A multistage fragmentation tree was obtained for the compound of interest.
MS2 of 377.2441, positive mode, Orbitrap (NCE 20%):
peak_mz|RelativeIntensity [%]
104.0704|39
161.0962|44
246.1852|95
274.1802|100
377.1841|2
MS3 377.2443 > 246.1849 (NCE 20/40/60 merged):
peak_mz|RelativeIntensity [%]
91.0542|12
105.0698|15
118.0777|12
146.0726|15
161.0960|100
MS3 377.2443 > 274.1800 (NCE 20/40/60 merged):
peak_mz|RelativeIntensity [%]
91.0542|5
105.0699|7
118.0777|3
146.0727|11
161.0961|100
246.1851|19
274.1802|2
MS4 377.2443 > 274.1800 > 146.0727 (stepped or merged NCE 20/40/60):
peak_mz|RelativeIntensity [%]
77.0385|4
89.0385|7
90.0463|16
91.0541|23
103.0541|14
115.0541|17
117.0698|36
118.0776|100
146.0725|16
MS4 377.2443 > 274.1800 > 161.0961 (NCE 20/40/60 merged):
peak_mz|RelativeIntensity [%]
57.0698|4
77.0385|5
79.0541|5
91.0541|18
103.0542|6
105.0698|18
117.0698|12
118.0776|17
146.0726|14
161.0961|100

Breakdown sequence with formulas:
C21H33N2O4+ -(C5H9NO3)-> C16H24NO+
C21H33N2O4+ -(C4H9NO2)-> C17H24NO2+ -(C7H14NO)-> C10H10O+
C21H33N2O4+ -(C4H9NO2)-> C17H24NO2+ -(C6H11NO)-> C11H13O+
1. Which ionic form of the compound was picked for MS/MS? [M+H]+
2. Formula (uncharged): C21H32N2O4
3. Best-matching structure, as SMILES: COC(=O)CCNC(=O)C(CC(C)C)NC(=O)c1ccc(C(C)(C)C)cc1
